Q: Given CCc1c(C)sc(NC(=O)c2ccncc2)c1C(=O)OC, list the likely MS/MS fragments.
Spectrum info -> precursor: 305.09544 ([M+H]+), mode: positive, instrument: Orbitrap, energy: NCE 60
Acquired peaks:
[273.06949,100](C14H13N2O2S+) [79.04150,64](C5H5N+) [230.05113,42](C12H10N2OS+) [258.04596,23](C13H10N2O2S+) [80.04936,20](C5H6N+) [229.04335,16](C12H9N2OS+) [194.02708,13](C9H8NO2S+) [107.03645,12](C6H5NO+) [245.07460,12](C13H13N2OS+) [106.02866,9](C6H4NO+) [217.07965,7](C12H13N2S+) [244.04272,6](C13H10NO2S+) [202.05551,5](C11H10N2S+) [241.04317,4](C13H9N2OS+) [229.01918,4](C12H7NO2S+) [166.03209,4](C8H8NOS+) [139.04491,4](C7H9NS+) [78.03370,4](C5H4N+) [216.04782,4](C12H10NOS+) [211.08673,3]
